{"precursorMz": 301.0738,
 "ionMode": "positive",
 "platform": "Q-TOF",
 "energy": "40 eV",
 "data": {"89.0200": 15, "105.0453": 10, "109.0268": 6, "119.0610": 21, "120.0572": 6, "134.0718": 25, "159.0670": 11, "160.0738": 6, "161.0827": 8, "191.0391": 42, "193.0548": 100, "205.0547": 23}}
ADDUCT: [M+H]+
NEUTRAL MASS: 300.0657
PRECURSOR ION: C12H12F3N4S+
FRAGMENTS: 205.0547 C9H9N4S+, 193.0548 C8H9N4S+, 191.0391 C8H7N4S+, 161.0827 C8H9N4+, 159.0670 C8H7N4+, 109.0268 C4H4F3+, 89.0200 C4H3F2+
FORMULA: C12H11F3N4S
RDBE: 8
GROUPS: thioether; pyridine
SMILES: c1(-c2cccnc2)nnc(SCCC(F)=C(F)F)n1C
